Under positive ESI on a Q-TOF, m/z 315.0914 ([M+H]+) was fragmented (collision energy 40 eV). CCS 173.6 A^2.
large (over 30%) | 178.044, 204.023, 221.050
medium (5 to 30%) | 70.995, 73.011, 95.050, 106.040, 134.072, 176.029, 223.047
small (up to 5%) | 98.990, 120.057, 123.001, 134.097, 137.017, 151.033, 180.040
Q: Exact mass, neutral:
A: 314.0837
Q: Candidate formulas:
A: C15H14N4O2S (+1.2 ppm), C11H22O6S2 (-5.3 ppm), C9H16F2N4O4S (-6.1 ppm); 65 CHNOPSFCl formulas within 10 ppm
Q: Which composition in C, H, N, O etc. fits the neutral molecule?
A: C15H14N4O2S
Q: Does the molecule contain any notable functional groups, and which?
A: amide; furan; thiazole; pyrimidine
Q: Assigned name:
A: N-[1-(furan-2-yl)ethyl]-4-methyl-2-(pyrimidin-2-yl)-1,3-thiazole-5-carboxamide
Q: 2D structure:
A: Cc1nc(-c2ncccn2)sc1C(=O)NC(C)c1ccco1
